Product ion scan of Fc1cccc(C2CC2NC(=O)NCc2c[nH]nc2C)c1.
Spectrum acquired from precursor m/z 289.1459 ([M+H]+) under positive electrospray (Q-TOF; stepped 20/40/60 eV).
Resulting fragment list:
66.034:3 68.049:5 83.060:45 95.060:100 109.045:16 114.092:2 115.055:5 133.045:3 135.061:10 138.067:16 152.087:15 289.146:25
